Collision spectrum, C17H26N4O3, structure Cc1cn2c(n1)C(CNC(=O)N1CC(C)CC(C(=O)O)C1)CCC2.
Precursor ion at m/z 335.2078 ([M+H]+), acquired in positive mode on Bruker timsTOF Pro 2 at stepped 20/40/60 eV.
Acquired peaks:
MZ                  Relative intensity
=======================================
192.114             1.000
136.100             0.230
135.092             0.181
335.208             0.056
149.108             0.049
Collision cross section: 179.4
